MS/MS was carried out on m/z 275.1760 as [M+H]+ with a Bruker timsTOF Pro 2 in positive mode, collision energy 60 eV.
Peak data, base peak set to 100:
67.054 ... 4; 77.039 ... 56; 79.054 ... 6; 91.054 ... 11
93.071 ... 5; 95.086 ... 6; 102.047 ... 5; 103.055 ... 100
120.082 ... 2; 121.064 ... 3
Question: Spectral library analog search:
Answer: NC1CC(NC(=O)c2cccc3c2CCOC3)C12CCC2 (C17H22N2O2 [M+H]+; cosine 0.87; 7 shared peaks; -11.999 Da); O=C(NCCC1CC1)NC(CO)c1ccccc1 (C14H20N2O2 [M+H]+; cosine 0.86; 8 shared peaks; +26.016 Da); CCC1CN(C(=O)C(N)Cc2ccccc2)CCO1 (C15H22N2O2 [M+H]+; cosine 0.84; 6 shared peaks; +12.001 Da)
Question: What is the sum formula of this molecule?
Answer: C16H22N2O2
Question: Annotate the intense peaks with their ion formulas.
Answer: 103.055 C8H7+; 95.086 C7H11+; 91.054 C7H7+; 79.054 C6H7+; 77.039 C6H5+
Question: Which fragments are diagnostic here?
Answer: 91.054 = benzyl/tropylium, 77.039 = phenyl
Question: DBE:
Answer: 7
Question: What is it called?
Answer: 3-[2-(cyclopent-1-en-1-yl)ethyl]-1-[(1S)-2-hydroxy-1-phenylethyl]urea
Question: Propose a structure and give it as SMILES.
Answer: O=C(NCCC1=CCCC1)NC(CO)c1ccccc1
